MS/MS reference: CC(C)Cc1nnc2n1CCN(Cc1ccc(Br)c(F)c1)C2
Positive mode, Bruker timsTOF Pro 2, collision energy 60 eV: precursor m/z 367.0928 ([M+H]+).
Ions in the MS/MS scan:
[84.0808,8]
[107.0295,16]
[108.0373,57]
[111.0793,11]
[152.1184,19]
[179.1294,11]
[186.9558,100]
Collision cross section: 182.6
